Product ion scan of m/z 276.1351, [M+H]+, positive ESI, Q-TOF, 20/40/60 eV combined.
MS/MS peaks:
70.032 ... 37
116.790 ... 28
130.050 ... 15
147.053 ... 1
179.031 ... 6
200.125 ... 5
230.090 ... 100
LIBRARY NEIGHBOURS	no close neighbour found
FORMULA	C14H17N3O3
PRECURSOR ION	C14H18N3O3+
SMILES	CCOC1(c2nc(-c3cccc(=O)[nH]3)no2)CCCC1
